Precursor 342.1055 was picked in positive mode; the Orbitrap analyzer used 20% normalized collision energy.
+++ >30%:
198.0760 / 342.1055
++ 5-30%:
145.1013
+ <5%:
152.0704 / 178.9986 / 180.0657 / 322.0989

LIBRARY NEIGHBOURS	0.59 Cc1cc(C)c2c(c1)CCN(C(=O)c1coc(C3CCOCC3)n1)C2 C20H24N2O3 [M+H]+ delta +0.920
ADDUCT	[M+H]+
CANDIDATE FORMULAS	C15H14F3N3O3 (-1.5 ppm), C10H20FN5O3S2 (-2.7 ppm), C10H17F6N3OS (-4.2 ppm); 43 CHNOPSFCl formulas within 5 ppm
FORMULA	C15H14F3N3O3
SMILES	O=C(Nc1ccc(C(F)(F)F)nc1)c1coc(C2CCOCC2)n1
